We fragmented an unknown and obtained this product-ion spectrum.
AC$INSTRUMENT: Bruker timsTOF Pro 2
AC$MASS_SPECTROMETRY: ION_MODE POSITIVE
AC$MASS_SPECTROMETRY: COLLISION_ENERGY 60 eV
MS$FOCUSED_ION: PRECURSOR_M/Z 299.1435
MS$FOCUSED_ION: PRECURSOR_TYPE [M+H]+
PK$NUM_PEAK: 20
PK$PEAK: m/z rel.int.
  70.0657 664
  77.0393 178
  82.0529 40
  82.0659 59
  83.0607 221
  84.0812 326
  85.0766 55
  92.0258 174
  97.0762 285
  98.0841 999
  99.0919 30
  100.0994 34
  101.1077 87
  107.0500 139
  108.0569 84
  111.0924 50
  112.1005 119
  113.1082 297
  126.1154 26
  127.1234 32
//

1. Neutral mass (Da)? 298.1351
2. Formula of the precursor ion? C14H23N2O3S+
3. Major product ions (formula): 98.0841 C5H10N2+, 84.0812 C5H10N+, 70.0657 C4H8N+
4. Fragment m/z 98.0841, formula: C5H10N2+
5. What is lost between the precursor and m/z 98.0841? C9H13O3S
6. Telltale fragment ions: 77.0393 = phenyl
7. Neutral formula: C14H22N2O3S
8. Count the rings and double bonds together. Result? 5
9. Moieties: sulfone, methoxy, tertiary amine, benzene ring, piperazine
10. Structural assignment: COc1cccc(S(=O)(=O)CCN2CCN(C)CC2)c1
